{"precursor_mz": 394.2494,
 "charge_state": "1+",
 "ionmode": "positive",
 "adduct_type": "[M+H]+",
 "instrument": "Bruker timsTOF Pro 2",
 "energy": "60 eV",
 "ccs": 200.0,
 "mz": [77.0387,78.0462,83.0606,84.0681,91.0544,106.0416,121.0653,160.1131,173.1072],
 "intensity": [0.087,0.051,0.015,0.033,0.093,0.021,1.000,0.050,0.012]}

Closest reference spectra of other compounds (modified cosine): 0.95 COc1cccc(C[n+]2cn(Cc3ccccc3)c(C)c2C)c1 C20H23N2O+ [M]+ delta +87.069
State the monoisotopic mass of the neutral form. 393.2416
Formula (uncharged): C24H31N3O2
MS2 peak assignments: 121.0653 C8H9O+; 91.0544 C7H7+; 77.0387 C6H5+
To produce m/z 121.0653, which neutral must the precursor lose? C16H23N3O
Groups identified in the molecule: amide; methoxy; tertiary amine; benzene ring; piperazine; pyrrolidine
Enter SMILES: COc1ccc(CN2CCN(C(C(=O)N3CCCC3)c3ccccc3)CC2)cc1
